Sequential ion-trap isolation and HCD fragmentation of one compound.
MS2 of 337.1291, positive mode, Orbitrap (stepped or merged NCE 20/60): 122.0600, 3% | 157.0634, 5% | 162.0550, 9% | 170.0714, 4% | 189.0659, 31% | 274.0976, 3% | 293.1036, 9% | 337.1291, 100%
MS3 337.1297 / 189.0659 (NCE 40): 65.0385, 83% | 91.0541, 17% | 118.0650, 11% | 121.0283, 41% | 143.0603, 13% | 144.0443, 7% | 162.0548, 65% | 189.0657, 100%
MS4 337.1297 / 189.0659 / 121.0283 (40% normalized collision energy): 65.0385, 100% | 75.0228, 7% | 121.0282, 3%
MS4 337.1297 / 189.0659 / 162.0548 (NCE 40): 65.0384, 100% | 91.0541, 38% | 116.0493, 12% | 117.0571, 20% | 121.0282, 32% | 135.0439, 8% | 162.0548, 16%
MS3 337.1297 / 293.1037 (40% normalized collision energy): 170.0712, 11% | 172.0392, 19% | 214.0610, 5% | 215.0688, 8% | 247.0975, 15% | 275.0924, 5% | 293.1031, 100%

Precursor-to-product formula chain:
C18H17N4O3+, minus C2H4O gives C16H13N4O2+
adduct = [M+H]+
formula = C18H16N4O3
smiles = COc1ccc(Nc2nccc(Nc3cccc(C(=O)O)c3)n2)cc1
